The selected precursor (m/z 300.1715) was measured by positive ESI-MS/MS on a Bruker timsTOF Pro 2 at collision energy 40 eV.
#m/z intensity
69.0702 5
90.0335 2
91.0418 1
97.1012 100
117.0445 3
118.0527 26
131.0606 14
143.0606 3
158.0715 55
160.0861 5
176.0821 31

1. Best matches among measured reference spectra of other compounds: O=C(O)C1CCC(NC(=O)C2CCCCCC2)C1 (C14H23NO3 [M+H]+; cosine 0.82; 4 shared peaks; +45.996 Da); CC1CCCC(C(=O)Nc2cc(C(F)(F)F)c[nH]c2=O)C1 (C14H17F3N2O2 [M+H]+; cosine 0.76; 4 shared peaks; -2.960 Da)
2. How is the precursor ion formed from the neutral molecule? [M+H]+
3. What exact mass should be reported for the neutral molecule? 299.1634
4. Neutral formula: C17H21N3O2
5. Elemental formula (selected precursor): C17H22N3O2+
6. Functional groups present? amide, benzene ring
7. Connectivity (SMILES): CCC1(c2nc(-c3ccccc3NC(C)=O)no2)CCCC1
